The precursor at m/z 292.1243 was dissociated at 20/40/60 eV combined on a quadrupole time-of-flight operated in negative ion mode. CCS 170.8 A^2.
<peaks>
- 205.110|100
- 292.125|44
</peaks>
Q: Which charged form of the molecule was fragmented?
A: [M-H]-
Q: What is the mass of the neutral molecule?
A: 293.1310
Q: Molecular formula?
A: C13H19N5OS
Q: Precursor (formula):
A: C13H18N5OS-
Q: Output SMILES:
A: CCc1nsc(NC2CCCOC2c2cnn(C)c2)n1
